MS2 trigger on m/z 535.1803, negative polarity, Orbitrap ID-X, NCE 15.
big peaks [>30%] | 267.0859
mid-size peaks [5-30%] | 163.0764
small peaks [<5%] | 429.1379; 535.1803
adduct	[M-H]-
formula	C26H32O12
smiles	Oc1ccc(CC(O)(C(=O)OCc2ccc(OC3OC(CO)C(O)C(O)C3O)cc2)C(C)OC(C)=O)cc1
